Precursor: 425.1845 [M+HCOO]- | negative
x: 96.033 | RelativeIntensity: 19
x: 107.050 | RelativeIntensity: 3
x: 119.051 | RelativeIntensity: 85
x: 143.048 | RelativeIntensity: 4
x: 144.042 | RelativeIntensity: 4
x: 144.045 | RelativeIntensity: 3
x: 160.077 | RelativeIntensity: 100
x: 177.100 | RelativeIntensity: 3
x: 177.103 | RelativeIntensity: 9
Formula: C21H24N4O3
Fragments: 177.103 C10H13N2O-; 160.077 C10H10NO-; 144.045 C9H6NO-; 143.048 C10H7O-; 119.051 C8H7O-
Smiles: c1cnc(N2CCOCC2)cc1CNC(=O)NC(C)c1cc2ccccc2o1
Instrument: Bruker timsTOF Pro 2
Collision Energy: 60 eV
Ccs: 207.3
